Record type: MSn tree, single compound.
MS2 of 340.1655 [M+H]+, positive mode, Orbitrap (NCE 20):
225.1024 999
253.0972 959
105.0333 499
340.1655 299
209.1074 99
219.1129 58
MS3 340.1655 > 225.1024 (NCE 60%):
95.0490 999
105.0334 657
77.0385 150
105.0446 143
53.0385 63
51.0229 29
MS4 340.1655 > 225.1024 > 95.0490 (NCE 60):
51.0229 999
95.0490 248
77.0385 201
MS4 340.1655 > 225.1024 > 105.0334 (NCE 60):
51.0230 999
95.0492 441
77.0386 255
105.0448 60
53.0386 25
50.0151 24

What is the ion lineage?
C19H22N3O3+ -(C5H9NO2)-> C14H13N2O+ -(C7H8N2)-> C7H5O+
- Proposed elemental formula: C19H21N3O3
- Suggested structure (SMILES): C(=O)(NC(Cc1cccnc1)C(=O)NC1CCOC1)c1ccccc1
